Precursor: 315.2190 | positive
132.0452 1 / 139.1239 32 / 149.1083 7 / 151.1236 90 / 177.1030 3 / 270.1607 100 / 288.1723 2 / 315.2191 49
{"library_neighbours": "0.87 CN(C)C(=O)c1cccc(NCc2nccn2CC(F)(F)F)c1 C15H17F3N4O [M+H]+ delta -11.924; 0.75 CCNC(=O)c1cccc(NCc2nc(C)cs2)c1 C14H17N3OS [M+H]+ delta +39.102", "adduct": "[M+H]+", "formula": "C18H26N4O", "fragments": "270.1607 C16H20N3O+, 151.1236 C9H15N2+, 139.1239 C8H15N2+", "name": "3-{[(3,5-diethyl-1-methyl-1H-pyrazol-4-yl)methyl]amino}-N,N-dimethylbenzamide", "smiles": "c1(CC)nn(C)c(CC)c1CNc1cccc(C(=O)N(C)C)c1", "instrument": "Bruker timsTOF Pro 2", "collision_energy": "20 eV", "ccs": "172.5"}
